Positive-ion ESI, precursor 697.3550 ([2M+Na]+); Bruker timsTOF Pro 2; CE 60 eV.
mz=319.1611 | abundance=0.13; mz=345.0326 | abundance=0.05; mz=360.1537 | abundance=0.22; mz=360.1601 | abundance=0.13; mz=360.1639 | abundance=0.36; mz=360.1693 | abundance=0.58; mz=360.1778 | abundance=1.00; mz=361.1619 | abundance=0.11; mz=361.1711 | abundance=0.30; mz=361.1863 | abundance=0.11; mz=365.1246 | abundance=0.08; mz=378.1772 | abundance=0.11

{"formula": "C17H27N3O2S", "rdbe": "6"}
